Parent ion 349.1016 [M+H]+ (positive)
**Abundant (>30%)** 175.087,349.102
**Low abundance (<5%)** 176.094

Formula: C17H17FN2O3S
Fragments: 175.087 C10H11N2O+
Rdbe: 10
Smiles: Cc1cc(S(=O)(=O)Nc2ccc(N3CCCC3=O)cc2)ccc1F
Instrument: Orbitrap ID-X
Collision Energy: 20% (normalized)
